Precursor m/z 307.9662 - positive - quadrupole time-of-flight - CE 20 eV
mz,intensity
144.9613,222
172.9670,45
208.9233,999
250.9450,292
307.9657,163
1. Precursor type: [M+H]+
2. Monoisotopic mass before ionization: 306.9585
3. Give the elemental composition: C9H7Cl2N3O3S
4. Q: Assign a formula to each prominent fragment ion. 208.9233 C6H3Cl2O2S+, 144.9613 C6H3Cl2+
5. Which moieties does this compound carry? sulfonamide; benzene ring; aryl chloride
6. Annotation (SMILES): Cc1nonc1NS(=O)(=O)c1cc(Cl)cc(Cl)c1
7. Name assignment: 3,5-dichloro-N-(4-methyl-1,2,5-oxadiazol-3-yl)benzene-1-sulfonamide
